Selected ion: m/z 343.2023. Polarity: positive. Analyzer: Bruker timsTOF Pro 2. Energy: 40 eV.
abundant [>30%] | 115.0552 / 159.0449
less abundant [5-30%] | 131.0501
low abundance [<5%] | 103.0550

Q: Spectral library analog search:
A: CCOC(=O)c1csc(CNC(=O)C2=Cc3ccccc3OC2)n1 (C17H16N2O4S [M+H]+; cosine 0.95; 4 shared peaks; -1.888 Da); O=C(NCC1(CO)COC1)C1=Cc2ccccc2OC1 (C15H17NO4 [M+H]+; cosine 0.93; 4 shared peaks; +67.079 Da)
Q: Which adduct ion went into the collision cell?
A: [M+H]+
Q: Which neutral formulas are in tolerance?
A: C11H28FN6O3P (+1.7 ppm), C20H26N2O3 (+2.0 ppm), C13H31FN4OS2 (+7.9 ppm); 40 CHNOPSFCl formulas within 10 ppm
Q: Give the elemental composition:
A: C20H26N2O3
Q: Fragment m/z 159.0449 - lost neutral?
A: C10H20N2O
Q: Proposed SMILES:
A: c1cccc2c1OCC(C(=O)N1CC(CC)C(N3CCOCC3)C1)=C2
Q: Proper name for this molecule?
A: 4-[1-(2H-chromene-3-carbonyl)-4-ethylpyrrolidin-3-yl]morpholine
